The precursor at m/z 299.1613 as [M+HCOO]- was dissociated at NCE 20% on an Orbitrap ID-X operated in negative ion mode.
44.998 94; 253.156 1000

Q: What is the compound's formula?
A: C13H22N2O3
Q: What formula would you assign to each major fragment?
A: 253.156 C13H21N2O3-
Q: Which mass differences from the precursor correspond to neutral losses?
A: CH2O2 (formic acid from the adduct) to 253.156
Q: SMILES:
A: CC1CCCC(O)(CNC(=O)C2CCC(=O)N2)C1
